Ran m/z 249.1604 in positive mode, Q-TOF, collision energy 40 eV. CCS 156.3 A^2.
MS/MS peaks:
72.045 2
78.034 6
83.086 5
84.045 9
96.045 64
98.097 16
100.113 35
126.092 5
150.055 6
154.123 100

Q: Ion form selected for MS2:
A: [M+H]+
Q: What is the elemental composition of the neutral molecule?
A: C14H20N2O2
Q: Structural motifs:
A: amide; pyridine; piperidine
Q: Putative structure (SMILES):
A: CC1CCCCN1C(=O)CCn1ccccc1=O
Q: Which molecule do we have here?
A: 1-[3-(2-methylpiperidin-1-yl)-3-oxopropyl]-1,2-dihydropyridin-2-one
